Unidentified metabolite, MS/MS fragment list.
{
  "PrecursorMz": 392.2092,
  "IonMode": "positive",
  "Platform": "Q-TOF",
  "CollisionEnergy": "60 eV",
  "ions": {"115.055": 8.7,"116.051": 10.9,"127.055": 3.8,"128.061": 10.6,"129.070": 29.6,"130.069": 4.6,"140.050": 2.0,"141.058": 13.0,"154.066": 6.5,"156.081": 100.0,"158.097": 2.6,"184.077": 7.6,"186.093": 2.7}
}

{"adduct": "[M+H]+", "formula": "C22H25N5O2", "smiles": "COC1CC(c2nc(C3CC3)n[nH]2)N(C(=O)c2cc3cc(C)ccc3nc2C)C1"}
